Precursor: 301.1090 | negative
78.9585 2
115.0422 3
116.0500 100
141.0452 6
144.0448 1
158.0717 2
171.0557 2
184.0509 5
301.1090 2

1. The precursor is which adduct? [M-H]-
2. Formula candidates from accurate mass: C12H21F3O3S (-0.2 ppm), C18H14N4O (-1.6 ppm), C17H18O5 (+2.8 ppm), C9H22N2O7S (+5.0 ppm); 22 CHNOPSFCl formulas within 5 ppm
3. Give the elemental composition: C18H14N4O
4. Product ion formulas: 184.0509 C10H6N3O-; 141.0452 C9H5N2-; 116.0500 C8H6N-
5. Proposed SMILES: O=C(Nc1cn[nH]c1-c1ccccc1)c1ccc2[nH]ccc2c1
6. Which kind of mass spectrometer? Orbitrap ID-X
7. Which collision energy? 45% (normalized)
